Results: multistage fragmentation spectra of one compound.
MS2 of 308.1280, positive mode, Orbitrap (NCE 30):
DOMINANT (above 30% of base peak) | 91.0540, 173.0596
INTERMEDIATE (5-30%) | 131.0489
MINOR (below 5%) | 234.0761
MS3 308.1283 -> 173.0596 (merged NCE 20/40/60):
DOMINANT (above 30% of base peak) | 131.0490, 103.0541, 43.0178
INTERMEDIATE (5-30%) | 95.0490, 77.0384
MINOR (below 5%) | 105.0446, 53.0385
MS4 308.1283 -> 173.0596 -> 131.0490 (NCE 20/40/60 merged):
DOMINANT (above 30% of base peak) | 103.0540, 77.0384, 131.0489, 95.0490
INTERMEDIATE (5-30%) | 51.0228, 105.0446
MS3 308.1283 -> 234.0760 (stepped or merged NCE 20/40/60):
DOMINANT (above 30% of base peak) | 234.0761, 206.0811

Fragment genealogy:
C19H18NO3+ -(C8H9NO)-> C11H9O2+ -(C2H2O)-> C9H7O+
Adduct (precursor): [M+H]+. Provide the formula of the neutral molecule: C19H17NO3. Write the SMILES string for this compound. c1ccccc1C1C(C(C)=O)=C(O)C(=O)N1Cc1ccccc1.
